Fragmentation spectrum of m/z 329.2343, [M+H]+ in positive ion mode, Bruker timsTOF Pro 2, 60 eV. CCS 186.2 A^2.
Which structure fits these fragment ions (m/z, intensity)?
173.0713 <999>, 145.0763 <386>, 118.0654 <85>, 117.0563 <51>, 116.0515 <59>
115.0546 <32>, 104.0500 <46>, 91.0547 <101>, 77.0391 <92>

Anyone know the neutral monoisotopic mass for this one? 328.2263
PRECURSOR_FORMULA: C19H29N4O+
Main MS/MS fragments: 173.0713 C10H9N2O+; 145.0763 C9H9N2+; 91.0547 C7H7+
m/z 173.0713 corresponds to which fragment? C10H9N2O+
Which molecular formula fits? C19H28N4O
In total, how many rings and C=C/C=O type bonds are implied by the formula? 8
Give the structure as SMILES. N1(CCC)CC(NC(=O)c2cnn3c(C)c(C)ccc23)C(C)(C)C1
